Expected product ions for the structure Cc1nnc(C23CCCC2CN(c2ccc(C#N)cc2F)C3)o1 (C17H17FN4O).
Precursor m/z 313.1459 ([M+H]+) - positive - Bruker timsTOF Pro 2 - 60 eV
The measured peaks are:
Intense (over 30%): 79.055	81.070	109.065 | Moderate (5 to 30%): 77.039	91.055	95.050	95.061	102.034	111.056	120.024	137.071	147.036	149.052	165.103	199.067 | Faint (up to 5%): 85.040	148.034	151.087
